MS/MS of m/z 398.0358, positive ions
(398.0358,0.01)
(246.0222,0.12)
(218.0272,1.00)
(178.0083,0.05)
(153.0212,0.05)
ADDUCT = [M+H]+
FORMULA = C19H12ClN3O3S
SMILES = Clc1ccccc1-c1noc(Cc2nc(-c3ccc4c(c3)OCO4)cs2)n1
INSTRUMENT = Orbitrap ID-X
COLLISION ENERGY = 30% (normalized)
